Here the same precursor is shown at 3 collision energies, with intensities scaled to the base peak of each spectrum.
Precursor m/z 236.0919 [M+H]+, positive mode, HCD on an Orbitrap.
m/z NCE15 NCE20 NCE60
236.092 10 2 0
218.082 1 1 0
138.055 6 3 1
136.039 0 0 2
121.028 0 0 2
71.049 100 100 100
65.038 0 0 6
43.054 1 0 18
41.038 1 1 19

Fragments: 71.049 C4H7O+, 43.054 C3H7+, 41.038 C3H5+
Formula: C12H13NO4
Smiles: O=C(O)c1cccc(NC(=O)C2CCCO2)c1
